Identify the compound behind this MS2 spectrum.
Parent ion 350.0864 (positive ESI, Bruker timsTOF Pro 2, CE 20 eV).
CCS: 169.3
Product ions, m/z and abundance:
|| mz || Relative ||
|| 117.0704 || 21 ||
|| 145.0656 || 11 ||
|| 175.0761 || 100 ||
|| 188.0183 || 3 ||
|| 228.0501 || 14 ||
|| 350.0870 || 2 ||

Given [M+H]+, one obtains M = 350.0864 - 1.0073 = 349.0791 Da.
Filtering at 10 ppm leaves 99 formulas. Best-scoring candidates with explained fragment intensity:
C11H16ClN5O6 +0.6 ppm, 100%
C10H16N5O7P +1.1 ppm, 100%
C15H10F3N5O2 +1.3 ppm, 100%
C16H15NO8 -1.8 ppm, 100%
C17H16FNO4S +2.1 ppm, 100%
Tie-break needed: C17H16FNO4S = C16H15NO8 on fragment coverage. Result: C17H16FNO4S (+2.1 ppm, RDBE 10).
Fragment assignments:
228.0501 C10H11FNO2S+, loss of C7H6O2
117.0704 C9H9+, loss of C8H8FNO4S
Which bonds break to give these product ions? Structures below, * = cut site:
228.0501 *C1CCCN1S(=O)(=O)c1cccc(F)c1
Output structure c12cc(C3CCCN3S(=O)(=O)c3cccc(F)c3)ccc1OCO2, formula C17H16FNO4S.
